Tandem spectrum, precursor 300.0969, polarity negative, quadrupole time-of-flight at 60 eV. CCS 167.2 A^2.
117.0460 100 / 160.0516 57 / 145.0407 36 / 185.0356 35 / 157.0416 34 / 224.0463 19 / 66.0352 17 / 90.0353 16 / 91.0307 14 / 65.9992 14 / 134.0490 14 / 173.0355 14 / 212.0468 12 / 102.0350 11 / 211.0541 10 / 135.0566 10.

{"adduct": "[M-H]-", "neutral_mass": "301.1038", "candidate_formulas": "C13H14F3N3O2 (+1.2 ppm), C19H12FN3 (+8.8 ppm), C8H21ClN5O3P (-9.6 ppm); 36 CHNOPSFCl formulas within 10 ppm", "formula": "C13H14F3N3O2", "precursor_ion": "C13H13F3N3O2-", "rdbe": "7", "smiles": "O=C(c1cc(=O)[nH]c(C2CC2)n1)N1CCCC1C(F)(F)F"}
